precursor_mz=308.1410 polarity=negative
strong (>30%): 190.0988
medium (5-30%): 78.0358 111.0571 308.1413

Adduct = [M-H]-
Neutral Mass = 309.1477
Candidate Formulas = C9H21FN7O2P (+1.4 ppm), C18H19N3O2 (+1.8 ppm), C16H24NO3P (-3.6 ppm), C14H25ClFNO3 (-7.8 ppm); 27 CHNOPSFCl formulas within 10 ppm
Formula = C18H19N3O2
Fragments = 190.0988 C10H12N3O-, 111.0571 C5H7N2O-, 78.0358 C5H4N-
Rdbe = 11
Smiles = O=C(NC1CCN(C(=O)Cc2ccccc2)C1)c1ccncc1
Instrument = Bruker timsTOF Pro 2
Collision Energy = 20/40/60 eV combined
Ccs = 180.3
